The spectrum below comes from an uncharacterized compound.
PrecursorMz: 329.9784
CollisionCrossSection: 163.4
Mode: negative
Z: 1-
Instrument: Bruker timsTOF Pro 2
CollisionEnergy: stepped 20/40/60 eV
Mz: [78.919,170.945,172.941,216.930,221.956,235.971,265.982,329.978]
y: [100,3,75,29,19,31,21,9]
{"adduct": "[M-H]-", "precursor_ion": "C12H10BrFNO4-", "fragments": "235.971 C10H7BrNO-; 172.941 C6H3BrF-; 78.919 Br-", "diagnostic_ions": "78.919 = bromide", "formula": "C12H11BrFNO4", "smiles": "O=C(O)C1COCCN1C(=O)c1cc(Br)ccc1F"}
